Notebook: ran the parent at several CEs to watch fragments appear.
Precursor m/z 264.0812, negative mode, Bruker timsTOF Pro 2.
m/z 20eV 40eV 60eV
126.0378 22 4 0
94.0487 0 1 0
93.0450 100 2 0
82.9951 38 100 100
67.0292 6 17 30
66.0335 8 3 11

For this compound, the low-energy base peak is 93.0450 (C5H5N2-) and the high-energy base peak is 82.9951 (C4H3S-).
1. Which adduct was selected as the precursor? [M-H]-
2. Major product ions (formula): 126.0378 C6H8NS-, 93.0450 C5H5N2-, 82.9951 C4H3S-, 67.0292 C3H3N2-, 66.0335 C4H4N-
3. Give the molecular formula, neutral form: C12H15N3O2S
4. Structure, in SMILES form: CN(CCn1cccn1)Cc1ccsc1C(=O)O
5. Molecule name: 3-({methyl[2-(1H-pyrazol-1-yl)ethyl]amino}methyl)thiophene-2-carboxylic acid
